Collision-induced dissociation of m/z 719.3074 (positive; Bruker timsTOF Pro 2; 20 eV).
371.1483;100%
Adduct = [2M+Na]+
Formula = C20H20N4O2
Fragments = 371.1483 C20H20N4NaO2+
Rdbe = 13
